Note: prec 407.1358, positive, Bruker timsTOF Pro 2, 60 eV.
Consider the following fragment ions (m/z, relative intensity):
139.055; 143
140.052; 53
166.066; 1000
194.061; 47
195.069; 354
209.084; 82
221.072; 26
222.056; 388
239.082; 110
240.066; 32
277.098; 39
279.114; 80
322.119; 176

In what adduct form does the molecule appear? [M+H]+. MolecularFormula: C21H18N4O5. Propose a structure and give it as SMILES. N1(C)C(=O)C(=O)N(CCCNC(=O)c2ccc3nc(-c4ccccc4)oc3c2)C1=O.
